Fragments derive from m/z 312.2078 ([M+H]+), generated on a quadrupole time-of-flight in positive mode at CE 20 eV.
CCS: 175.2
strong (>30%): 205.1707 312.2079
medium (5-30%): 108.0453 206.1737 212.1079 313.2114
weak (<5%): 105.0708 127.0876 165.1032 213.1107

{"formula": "C19H25N3O", "groups": "amide, tertiary amine, benzene ring", "smiles": "Cc1ccc(CN2CCCN(C(=O)c3c[nH]cc3C)CC2)cc1", "name": "1-(4-methyl-1H-pyrrole-3-carbonyl)-4-[(4-methylphenyl)methyl]-1,4-diazepane"}
